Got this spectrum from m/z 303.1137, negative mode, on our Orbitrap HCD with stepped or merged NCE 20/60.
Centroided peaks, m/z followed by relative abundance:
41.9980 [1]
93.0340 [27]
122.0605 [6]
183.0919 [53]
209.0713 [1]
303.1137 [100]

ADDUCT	[M-H]-
NEUTRAL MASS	304.1212
PRECURSOR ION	C19H15N2O2-
FRAGMENTS	183.0919 C12H11N2-, 122.0605 C7H8NO-, 93.0340 C6H5O-
FORMULA	C19H16N2O2
RDBE	13
GROUPS	amide; phenol; benzene ring; pyridine
SMILES	O=C(Nc1ccc(Cc2ccncc2)cc1)c1ccccc1O
